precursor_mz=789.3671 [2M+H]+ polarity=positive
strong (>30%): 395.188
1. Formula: C22H23FN4O2
2. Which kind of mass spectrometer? Bruker timsTOF Pro 2
3. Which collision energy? 20 eV
4. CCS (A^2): 280.3
